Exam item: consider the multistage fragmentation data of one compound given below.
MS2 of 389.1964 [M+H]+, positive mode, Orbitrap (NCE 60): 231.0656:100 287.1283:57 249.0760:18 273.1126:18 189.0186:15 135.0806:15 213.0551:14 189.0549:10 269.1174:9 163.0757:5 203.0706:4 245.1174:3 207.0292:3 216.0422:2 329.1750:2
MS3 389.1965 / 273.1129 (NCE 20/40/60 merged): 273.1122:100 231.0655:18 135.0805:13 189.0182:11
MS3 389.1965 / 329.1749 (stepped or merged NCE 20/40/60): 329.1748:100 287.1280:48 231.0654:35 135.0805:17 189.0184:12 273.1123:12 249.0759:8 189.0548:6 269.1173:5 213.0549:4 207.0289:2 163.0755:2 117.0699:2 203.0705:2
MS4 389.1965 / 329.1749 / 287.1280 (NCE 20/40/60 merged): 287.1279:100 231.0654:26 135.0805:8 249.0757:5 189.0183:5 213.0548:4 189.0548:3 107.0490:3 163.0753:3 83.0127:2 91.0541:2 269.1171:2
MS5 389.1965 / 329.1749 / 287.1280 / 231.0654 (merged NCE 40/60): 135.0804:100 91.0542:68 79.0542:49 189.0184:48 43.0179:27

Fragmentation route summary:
C22H29O6+, minus C6H12O2 gives C16H17O4+
C22H29O6+, minus C2H4O2 gives C20H25O4+, minus C3H6 gives C17H19O4+, minus C4H8 gives C13H11O4+
- Which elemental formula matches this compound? C22H28O6
- Inferred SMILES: CCCC(CC(=O)O)c1c2c(c(O)c3c1OC(C)C(C)C3=O)C=CC(C)(C)O2
- Name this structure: Isoapetalic acid
